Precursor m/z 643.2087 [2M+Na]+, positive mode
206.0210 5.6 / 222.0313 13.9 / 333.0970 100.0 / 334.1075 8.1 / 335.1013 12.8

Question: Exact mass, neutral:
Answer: 310.1100
Question: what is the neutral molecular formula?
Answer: C13H18N4O3S
Question: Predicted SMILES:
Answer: COCCn1cnnc1SCC(=O)N(C)Cc1ccco1
Question: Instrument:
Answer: Bruker timsTOF Pro 2
Question: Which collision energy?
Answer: 40 eV
Question: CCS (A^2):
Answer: 248.1
